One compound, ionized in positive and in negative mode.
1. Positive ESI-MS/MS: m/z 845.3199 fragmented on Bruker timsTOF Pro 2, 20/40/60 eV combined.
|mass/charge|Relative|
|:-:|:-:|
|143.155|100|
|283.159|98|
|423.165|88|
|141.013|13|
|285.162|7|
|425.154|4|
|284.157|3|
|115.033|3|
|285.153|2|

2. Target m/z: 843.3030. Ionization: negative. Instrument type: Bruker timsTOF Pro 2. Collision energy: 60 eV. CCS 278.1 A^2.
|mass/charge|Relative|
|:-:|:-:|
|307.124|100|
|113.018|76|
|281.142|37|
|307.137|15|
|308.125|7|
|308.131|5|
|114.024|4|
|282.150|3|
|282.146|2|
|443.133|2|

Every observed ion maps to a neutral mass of 422.1563 from 845.3199 as [2M+H]+; 422.1551 from 843.3030 as [2M-H]-.
Formula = C18H26N6O2S2
Fragments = from the [2M+H]+ precursor, 283.159 C13H23N4OS+, 143.155 C8H19N2+, 141.013 C5H5N2OS+
Smiles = Cc1cnc(NC(=O)NCC2CCCC(CNC(=O)Nc3ncc(C)s3)C2)s1
